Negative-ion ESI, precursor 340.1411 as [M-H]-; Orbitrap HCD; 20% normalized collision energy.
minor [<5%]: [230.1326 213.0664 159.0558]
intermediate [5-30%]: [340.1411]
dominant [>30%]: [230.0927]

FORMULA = C17H19N5O3
PRECURSOR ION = C17H18N5O3-
FRAGMENTS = 230.0927 C12H12N3O2-
SMILES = Cc1noc(CCNC(=O)CCCc2nc(=O)c3ccccc3[nH]2)n1
